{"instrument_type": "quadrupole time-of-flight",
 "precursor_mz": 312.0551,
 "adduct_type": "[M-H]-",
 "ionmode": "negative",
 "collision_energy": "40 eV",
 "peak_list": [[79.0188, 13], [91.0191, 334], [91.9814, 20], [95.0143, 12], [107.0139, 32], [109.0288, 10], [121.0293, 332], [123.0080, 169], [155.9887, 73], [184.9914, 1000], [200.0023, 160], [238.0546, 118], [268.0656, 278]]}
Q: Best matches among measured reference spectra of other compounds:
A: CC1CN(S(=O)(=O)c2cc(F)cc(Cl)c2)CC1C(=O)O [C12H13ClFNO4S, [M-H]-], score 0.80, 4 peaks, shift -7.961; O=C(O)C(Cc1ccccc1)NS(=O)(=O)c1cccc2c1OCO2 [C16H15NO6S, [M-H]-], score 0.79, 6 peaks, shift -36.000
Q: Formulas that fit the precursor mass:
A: C9H11F4N5OS (+1.1 ppm), C13H15NO6S (+1.2 ppm), C8H10F3N5O5 (-3.3 ppm), C11H12FN5O3S (-6.7 ppm); 65 CHNOPSFCl formulas within 10 ppm
Q: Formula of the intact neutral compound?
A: C13H15NO6S
Q: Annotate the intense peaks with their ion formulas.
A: 268.0656 C12H14NO4S-; 200.0023 C7H6NO4S-; 184.9914 C7H5O4S-; 121.0293 C7H5O2-; 91.0191 C6H3O-
Q: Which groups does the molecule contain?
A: carboxylic acid; sulfonamide; benzene ring; pyrrolidine
Q: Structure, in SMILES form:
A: CC1CN(S(=O)(=O)c2cccc3c2OCO3)CC1C(=O)O
